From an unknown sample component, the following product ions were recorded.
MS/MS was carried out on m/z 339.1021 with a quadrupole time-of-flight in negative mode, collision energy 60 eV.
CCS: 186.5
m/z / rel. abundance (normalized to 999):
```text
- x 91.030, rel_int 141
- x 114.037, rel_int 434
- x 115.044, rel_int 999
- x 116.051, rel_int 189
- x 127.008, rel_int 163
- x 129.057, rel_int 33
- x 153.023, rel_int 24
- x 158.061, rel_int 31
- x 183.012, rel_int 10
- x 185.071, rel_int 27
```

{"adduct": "[M-H]-", "formula": "C18H17ClN4O", "smiles": "O=C(c1ccc2cc[nH]c2c1)N1CCN(c2ccncc2Cl)CC1"}
